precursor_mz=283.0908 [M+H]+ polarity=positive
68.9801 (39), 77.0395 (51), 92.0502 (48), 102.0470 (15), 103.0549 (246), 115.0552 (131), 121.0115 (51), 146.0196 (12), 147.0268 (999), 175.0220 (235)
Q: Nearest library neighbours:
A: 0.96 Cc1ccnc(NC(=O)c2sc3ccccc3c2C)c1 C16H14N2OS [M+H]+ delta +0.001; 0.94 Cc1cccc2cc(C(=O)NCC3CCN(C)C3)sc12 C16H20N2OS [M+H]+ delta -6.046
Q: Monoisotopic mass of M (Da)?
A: 282.0827
Q: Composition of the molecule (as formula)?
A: C16H14N2OS
Q: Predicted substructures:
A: amide, benzene ring, pyridine, thiophene
Q: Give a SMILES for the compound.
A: Cc1cccnc1NC(=O)c1sc2ccccc2c1C
Q: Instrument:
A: Bruker timsTOF Pro 2
Q: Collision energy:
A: 60 eV
Q: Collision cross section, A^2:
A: 162.3
